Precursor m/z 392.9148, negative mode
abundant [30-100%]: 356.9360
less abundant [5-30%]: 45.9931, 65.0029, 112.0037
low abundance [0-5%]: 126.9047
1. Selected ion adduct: [M+Cl]-
2. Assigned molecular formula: C11H7IN2O4
3. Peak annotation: 126.9047 I-, 112.0037 C4H2NO3-, 65.0029 C4HO-, 45.9931 NO2-
4. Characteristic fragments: 126.9047 = iodide
5. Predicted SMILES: O=C(Nc1ccc(I)cc1)c1ccc([N+](=O)[O-])o1
6. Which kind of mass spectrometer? Orbitrap ID-X, MSn scans merged into one pseudo-MS2
7. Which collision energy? stepped or merged NCE 15/20/40/60
